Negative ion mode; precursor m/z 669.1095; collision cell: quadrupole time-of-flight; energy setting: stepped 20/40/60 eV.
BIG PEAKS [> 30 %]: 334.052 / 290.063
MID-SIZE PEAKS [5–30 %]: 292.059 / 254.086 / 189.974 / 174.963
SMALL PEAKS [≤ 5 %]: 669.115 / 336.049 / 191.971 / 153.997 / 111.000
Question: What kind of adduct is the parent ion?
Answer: [2M-H]-
Question: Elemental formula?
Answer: C13H18ClNO5S
Question: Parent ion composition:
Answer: C26H35Cl2N2O10S2-
Question: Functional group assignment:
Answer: carboxylic acid; alcohol; sulfonamide; benzene ring; aryl chloride
Question: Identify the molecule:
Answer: 2-chloro-4-[(2-hydroxy-2,3-dimethylbutyl)sulfamoyl]benzoic acid
Question: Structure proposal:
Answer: c1(Cl)cc(S(=O)(=O)NCC(C)(O)C(C)C)ccc1C(=O)O
